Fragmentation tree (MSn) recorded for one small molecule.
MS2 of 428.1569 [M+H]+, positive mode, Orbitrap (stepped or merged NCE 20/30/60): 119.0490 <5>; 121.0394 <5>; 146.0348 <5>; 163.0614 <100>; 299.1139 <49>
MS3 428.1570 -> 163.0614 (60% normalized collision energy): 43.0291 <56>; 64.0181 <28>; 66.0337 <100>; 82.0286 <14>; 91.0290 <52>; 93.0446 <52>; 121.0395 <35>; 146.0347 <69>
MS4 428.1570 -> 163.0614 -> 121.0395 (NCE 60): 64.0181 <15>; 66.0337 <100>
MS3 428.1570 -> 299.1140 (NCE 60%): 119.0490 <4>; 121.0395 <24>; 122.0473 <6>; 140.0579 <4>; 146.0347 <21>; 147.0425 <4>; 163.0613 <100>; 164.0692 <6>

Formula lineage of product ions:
C20H22N5O6+ -(C13H15NO5)-> C7H7N4O+ -(CH2N2)-> C6H5N2O+
Q: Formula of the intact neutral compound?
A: C20H21N5O6
Q: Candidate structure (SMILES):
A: NC1=NC(=O)C2C(CCc3ccc(C(=O)NC(CCC(=O)O)C(=O)O)cc3)=CN=C2N1
Q: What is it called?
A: Pemetrexed (disodium hemipenta
